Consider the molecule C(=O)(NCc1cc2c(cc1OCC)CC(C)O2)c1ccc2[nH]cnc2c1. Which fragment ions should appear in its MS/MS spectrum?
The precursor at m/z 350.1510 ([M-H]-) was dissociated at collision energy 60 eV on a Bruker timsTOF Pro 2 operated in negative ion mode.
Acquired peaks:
[115.0308, 16.6]
[116.0387, 100.0]
[142.0405, 3.9]
[160.0518, 5.9]
[176.0722, 3.0]
